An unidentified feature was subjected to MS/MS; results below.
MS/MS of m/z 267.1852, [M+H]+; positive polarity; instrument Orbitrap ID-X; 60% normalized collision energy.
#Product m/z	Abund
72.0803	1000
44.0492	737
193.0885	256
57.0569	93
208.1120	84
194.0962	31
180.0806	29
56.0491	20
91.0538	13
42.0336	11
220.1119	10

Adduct [M+H]+ -> M = 267.1852 - 1.0073 = 266.1779 Da
Even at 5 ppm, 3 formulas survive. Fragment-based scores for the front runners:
C8H20F2N8 +0.1 ppm, 55%
C10H26N4O2S +1.0 ppm, 38%
C18H22N2 -1.4 ppm, 56%
Top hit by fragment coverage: C18H22N2 [-1.4 ppm, RDBE 9]
Product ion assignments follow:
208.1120 C15H14N+, loss of C3H9N
194.0962 C14H12N+, loss of C4H11N
193.0885 C14H11N+, loss of C4H12N
72.0803 C4H10N+, loss of C14H13N
57.0569 C3H7N+, loss of C15H16N
44.0492 C2H6N+, loss of C16H17N
Rough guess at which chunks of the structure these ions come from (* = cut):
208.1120 *CN1c2ccccc2CCc2ccccc21
194.0962 *N1c2ccccc2CCc2ccccc21
193.0885 *N1c2ccccc2CCc2ccccc21
72.0803 *CCCNC
Assigned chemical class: Organoheterocyclic compounds > Benzazepines > Dibenzazepines
Which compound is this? desipramine, C18H22N2, SMILES CNCCCN1c2ccccc2CCc2ccccc21.
Heads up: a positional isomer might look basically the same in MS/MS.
